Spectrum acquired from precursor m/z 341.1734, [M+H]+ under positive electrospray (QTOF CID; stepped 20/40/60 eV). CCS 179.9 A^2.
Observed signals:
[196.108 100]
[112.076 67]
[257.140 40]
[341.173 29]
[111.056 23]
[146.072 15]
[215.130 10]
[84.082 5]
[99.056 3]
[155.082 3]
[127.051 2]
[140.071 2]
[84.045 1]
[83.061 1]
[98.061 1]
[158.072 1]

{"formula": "C17H20N6O2", "smiles": "Cc1nnc(C2CN(Cc3nncn3-c3ccccc3)CC(C)O2)o1"}
